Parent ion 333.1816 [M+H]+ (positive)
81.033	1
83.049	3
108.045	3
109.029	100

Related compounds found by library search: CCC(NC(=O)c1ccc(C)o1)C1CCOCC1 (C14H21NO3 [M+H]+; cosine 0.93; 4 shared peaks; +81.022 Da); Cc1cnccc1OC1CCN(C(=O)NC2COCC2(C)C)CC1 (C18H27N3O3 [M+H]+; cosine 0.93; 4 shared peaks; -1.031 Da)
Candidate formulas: C18H30ClFS (+0.7 ppm), C18H24N2O4 (+2.2 ppm), C15H28ClF3O2 (+4.0 ppm), C9H23F3N8S (+7.5 ppm); 35 CHNOPSFCl formulas within 10 ppm
Give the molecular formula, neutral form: C18H24N2O4
Which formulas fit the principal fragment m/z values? 109.029 C6H5O2+; 108.045 C6H6NO+
What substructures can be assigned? amide, furan
Translate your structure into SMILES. Cc1occc1C(=O)NCC(C)(NC(=O)c1ccoc1C)C(C)C
Instrument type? Bruker timsTOF Pro 2
CE: 60 eV
CCS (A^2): 179.7
